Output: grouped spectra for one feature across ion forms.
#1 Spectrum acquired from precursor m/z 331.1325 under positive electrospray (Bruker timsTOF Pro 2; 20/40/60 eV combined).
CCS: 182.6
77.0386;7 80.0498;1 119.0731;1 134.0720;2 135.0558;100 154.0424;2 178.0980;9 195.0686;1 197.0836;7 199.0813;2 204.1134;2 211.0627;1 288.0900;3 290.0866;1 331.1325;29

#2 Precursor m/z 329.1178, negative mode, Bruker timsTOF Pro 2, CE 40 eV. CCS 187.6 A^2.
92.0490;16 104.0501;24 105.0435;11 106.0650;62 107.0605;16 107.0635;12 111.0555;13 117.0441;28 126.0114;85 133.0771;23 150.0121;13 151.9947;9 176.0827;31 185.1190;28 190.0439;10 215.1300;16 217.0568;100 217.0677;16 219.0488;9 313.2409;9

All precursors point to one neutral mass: 330.1252 from 331.1325 as [M+H]+, 330.1251 from 329.1178 as [M-H]-.
Neutral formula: C17H19ClN4O. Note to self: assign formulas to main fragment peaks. from the [M-H]- precursor, 176.0827 C9H10N3O-, 126.0114 C6H5ClN-, 117.0441 C7H5N2-, 106.0650 C7H8N-, 104.0501 C7H6N-. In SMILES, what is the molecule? O=C(c1n[nH]c2c1CCC2)N1CCN(c2ccc(Cl)cc2)CC1.
